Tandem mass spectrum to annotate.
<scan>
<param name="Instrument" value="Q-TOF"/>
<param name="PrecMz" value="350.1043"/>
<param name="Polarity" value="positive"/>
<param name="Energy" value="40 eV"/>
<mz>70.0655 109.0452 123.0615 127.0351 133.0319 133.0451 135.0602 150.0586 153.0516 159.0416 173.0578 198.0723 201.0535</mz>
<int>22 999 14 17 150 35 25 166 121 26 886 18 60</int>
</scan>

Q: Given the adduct [M+H]+, what is the neutral mass? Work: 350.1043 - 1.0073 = 349.0970 Da.
Got 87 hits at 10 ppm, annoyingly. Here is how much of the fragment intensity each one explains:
C13H13ClFN9 +1.1 ppm, 100%
C13H12F5N5O +2.4 ppm, 100%
C15H18F3NO3S +3.1 ppm, 100%
Fragment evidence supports C15H18F3NO3S and C13H13ClFN9 equally; accepted formula C15H18F3NO3S at +3.1 ppm with RDBE 6.
MS2 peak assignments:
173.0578 C9H8F3+, loss of C6H11NO3S
153.0516 C9H7F2+, loss of C6H12FNO3S
150.0586 C5H12NO2S+, loss of C10H7F3O
133.0451 C9H6F+, loss of C6H13F2NO3S
133.0319 C5H9O2S+, loss of C10H10F3NO
Hence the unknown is CC1(NC(=O)CC(c2ccccc2)C(F)(F)F)CCS(=O)(=O)C1, corresponding to C15H18F3NO3S.
